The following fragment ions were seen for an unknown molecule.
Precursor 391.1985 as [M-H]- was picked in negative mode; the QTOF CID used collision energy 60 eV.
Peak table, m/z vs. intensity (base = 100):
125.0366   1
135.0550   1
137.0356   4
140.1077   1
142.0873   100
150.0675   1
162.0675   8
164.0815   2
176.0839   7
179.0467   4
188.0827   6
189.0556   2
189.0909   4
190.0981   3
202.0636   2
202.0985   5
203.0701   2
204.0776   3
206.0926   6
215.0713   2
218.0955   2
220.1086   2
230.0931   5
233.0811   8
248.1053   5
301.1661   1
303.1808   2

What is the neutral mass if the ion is [M-H]-? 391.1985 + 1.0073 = 392.2058 Da.
Note: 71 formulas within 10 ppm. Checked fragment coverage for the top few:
C19H28N4O5 -0.5 ppm, 100%
C12H25FN10O4 +3.4 ppm, 89%
C20H24N8O -3.9 ppm, 94%
C17H33N2O6P -4.7 ppm, 89%
In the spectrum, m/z 202.0636 is attributed to C10H8N3O2- from C19H28N4O5, which C20H24N8O cannot reproduce.
Most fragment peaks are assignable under C19H28N4O5, so it is kept (-0.5 ppm, RDBE 8).
Peak-by-peak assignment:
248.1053 C12H14N3O3-, loss of C7H13NO2
230.0931 C12H12N3O2-, loss of C7H15NO3
206.0926 C10H12N3O2-, loss of C9H15NO3
202.0985 C11H12N3O-, loss of C8H15NO4
190.0981 C10H12N3O-, loss of C9H15NO4
188.0827 C10H10N3O-, loss of C9H17NO4
176.0839 C9H10N3O-, loss of C10H17NO4
162.0675 C8H8N3O-, loss of C11H19NO4
142.0873 C7H12NO2-, loss of C12H15N3O3
Bond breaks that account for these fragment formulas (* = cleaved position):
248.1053 *C(=O)CCc1c(C)nc(N2CCOCC2)[nH]c1=O
206.0926 *Cc1c(C)nc(N2CCOCC2)[nH]c1=O
142.0873 *NC1(C(=O)O)CCCCC1
Top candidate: 1-{3-[4-methyl-2-(morpholin-4-yl)-6-oxo-1,6-dihydropyrimidin-5-yl]propanamido}cyclohexane-1-carboxylic acid, C19H28N4O5, SMILES Cc1nc(N2CCOCC2)[nH]c(=O)c1CCC(=O)NC1(C(=O)O)CCCCC1
